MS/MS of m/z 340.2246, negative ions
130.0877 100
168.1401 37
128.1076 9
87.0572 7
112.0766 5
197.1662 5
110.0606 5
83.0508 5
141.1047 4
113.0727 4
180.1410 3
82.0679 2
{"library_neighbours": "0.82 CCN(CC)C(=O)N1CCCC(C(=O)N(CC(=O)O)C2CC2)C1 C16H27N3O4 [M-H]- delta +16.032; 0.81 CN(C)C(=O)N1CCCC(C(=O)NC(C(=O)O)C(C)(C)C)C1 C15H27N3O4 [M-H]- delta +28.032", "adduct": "[M-H]-", "neutral_mass": "341.2315", "formula": "C17H31N3O4", "precursor_ion": "C17H30N3O4-", "fragments": "197.1662 C11H21N2O-; 168.1401 C10H18NO-; 130.0877 C6H12NO2-; 128.1076 C7H14NO-; 112.0766 C6H10NO-; 110.0606 C6H8NO-; 87.0572 C3H7N2O-; 83.0508 C5H7O-", "smiles": "C(C)N(CC)C(=O)N1CCCC(C(=O)NC(C(=O)O)C(C)(C)C)C1", "instrument": "Bruker timsTOF Pro 2", "collision_energy": "60 eV", "ccs": "188.2"}
